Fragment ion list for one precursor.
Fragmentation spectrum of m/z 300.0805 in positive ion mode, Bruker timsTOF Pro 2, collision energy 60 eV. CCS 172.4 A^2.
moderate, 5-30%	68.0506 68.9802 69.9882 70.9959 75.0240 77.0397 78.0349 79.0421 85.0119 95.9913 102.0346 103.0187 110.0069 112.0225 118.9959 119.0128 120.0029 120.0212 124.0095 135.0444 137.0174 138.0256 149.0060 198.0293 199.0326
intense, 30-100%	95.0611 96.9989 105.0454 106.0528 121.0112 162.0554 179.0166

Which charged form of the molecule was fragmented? [M+H]+. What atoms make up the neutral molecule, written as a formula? C15H13N3O2S. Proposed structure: c1ccc(-c2nc(-c3cnn(C)c3)cs2)cc1C(=O)OC.
